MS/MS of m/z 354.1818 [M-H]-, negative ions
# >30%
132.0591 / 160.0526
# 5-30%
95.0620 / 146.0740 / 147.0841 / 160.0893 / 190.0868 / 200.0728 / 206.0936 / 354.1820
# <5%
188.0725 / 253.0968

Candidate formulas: C17H29ClF3NO (+0.3 ppm), C20H25N3O3 (-1.5 ppm), C10H26FN9O2S (-6.6 ppm), C15H31ClFN3OS (+8.6 ppm), C15H31FNO5P (-9.3 ppm); 45 CHNOPSFCl formulas within 10 ppm. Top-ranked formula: C20H25N3O3. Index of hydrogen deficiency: 10. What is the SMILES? COc1ccc(C(=O)NC2CCOC2c2cn(C)nc2C)cc1C1CC1. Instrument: Bruker timsTOF Pro 2. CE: 40 eV. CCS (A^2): 198.3.
